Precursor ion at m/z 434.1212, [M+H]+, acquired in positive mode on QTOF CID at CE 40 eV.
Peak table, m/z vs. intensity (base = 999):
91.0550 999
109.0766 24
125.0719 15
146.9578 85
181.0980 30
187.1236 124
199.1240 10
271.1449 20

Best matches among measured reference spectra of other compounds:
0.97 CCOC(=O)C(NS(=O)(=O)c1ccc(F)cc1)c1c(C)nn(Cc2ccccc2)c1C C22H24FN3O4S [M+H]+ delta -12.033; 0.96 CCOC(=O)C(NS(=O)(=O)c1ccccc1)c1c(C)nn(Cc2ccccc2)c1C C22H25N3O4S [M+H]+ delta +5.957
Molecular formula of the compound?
C20H23N3O4S2
Write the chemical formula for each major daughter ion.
187.1236 C12H15N2+; 146.9578 C4H3O2S2+; 91.0550 C7H7+
What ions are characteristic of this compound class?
91.0550 = benzyl/tropylium
Moieties:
ester, sulfonamide, benzene ring, thiophene, pyrazole
Translate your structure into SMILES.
CCOC(=O)C(NS(=O)(=O)c1cccs1)c1c(C)nn(Cc2ccccc2)c1C
